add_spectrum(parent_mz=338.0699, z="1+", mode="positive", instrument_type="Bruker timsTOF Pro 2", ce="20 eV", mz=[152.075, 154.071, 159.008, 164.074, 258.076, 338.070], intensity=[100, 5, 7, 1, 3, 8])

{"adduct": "[M+H]+", "neutral_mass": "337.0618", "candidate_formulas": "C12H16FNO7S (-1.6 ppm), C13H17F2NO3S2 (+2.5 ppm), C10H15F4NO5S (+5.7 ppm), C12H17Cl2N3O4 (+8.9 ppm), C11H11N7O4S (+9.8 ppm); 95 CHNOPSFCl formulas within 10 ppm", "formula": "C13H17F2NO3S2", "fragments": "152.075 C5H14NO2S+", "smiles": "CC(CS(C)(=O)=O)N(C)C(=O)CSc1ccc(F)c(F)c1"}
